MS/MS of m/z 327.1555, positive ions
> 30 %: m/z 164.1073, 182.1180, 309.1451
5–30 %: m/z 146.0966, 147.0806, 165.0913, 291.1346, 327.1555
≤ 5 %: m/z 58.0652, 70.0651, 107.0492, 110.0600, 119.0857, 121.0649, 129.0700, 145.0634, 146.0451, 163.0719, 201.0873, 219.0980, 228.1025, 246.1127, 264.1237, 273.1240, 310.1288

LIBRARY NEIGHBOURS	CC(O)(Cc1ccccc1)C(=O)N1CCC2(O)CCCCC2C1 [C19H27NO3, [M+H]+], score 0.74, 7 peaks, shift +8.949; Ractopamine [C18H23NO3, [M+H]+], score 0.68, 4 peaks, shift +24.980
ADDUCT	[M+H]+
CANDIDATE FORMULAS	C21H20F2O (0.0 ppm), C13H22ClF3N4 (-0.9 ppm), C15H22N2O6 (+1.3 ppm), C13H24F2N2O3S (+2.0 ppm), C18H27ClOS (+3.4 ppm); 25 CHNOPSFCl formulas within 5 ppm
FORMULA	C15H22N2O6
FRAGMENTS	309.1451 C15H21N2O5+; 182.1180 C10H16NO2+; 164.1073 C10H14NO+
NEUTRAL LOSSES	H2O (water) to 309.1451
SMILES	C(C(N)C(=O)NC(C)C(O)C12CC1CC=CC2=O)C(O)C(=O)O
INSTRUMENT	Orbitrap ID-X
COLLISION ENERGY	20% (normalized)
